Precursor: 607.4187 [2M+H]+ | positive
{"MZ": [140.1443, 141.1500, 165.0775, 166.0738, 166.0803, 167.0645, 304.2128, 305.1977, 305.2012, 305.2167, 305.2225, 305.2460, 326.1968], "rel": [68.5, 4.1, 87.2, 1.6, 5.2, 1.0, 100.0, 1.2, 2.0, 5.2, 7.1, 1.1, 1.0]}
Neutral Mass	303.2059
Formula	C16H25N5O
Smiles	O=C(NCc1nnc2n1CCC2)N1CCC2CCCCC2C1
Instrument	Bruker timsTOF Pro 2
Collision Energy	40 eV
Ccs	246.0
